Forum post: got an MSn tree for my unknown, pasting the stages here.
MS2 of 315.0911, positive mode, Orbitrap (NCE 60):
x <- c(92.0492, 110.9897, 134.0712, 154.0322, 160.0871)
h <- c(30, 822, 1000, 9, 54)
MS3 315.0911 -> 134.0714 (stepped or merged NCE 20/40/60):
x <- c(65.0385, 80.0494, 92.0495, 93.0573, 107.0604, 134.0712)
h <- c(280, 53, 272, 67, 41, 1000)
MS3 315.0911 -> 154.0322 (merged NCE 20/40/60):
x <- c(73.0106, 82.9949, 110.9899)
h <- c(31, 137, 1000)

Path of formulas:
C15H15N4O2S+ -(C8H7NO2S)-> C7H8N3+
C15H15N4O2S+ -(C8H7N3O)-> C7H8NOS+
Adduct	[M+H]+
Formula	C15H14N4O2S
Smiles	CC(NC(=O)c1ccsc1)C(=O)Nc1nc2ccccc2[nH]1
Name	N-(1H-1,3-BENZODIAZOL-2-YL)-2-[(THIOPHEN-3-YL)FORMAMIDO]PROPANAMIDE
